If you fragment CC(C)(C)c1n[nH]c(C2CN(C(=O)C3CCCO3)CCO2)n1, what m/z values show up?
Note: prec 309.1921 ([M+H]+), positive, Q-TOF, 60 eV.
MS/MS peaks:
above 30% of base peak: 71.049 [C4H7O+]	84.056 [C3H6N3+]	140.118 [C7H14N3+]	168.113 [C8H14N3O+]
5-30%: 96.056 [C4H6N3+]	151.098 [C7H11N4+]	152.118 [C8H14N3+]	195.124 [C9H15N4O+]
CCS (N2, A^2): 172.3
